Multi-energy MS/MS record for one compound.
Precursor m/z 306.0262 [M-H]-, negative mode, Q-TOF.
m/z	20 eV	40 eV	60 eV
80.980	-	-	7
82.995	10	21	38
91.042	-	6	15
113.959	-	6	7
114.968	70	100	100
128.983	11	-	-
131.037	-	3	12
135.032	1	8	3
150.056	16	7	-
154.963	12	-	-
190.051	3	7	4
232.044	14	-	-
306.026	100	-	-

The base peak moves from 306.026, C14H12NO3S2-, at the lowest energy to 114.968, C4H3S2-, at the highest.
Fragments: 154.963 C6H3OS2-; 150.056 C8H8NO2-; 131.037 C8H5NO-; 128.983 C5H5S2-; 114.968 C4H3S2-; 82.995 C4H3S-
Formula: C14H13NO3S2
Smiles: C(=O)(CSc1cccs1)Nc1ccc(C(=O)OC)cc1
